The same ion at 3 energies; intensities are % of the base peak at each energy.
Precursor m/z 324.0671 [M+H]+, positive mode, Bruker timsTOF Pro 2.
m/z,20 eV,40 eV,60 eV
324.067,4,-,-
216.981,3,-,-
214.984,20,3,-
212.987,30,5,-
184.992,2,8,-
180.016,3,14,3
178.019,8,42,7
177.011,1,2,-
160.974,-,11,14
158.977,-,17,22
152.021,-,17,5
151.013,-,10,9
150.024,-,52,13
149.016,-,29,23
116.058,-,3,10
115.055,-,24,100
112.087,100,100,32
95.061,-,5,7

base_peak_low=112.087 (C5H10N3+); base_peak_high=115.055 (C9H7+)
Neutral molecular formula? C15H15Cl2N3O. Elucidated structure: Cc1n[nH]c(NC(=O)C2CC2c2c(Cl)cccc2Cl)c1C.
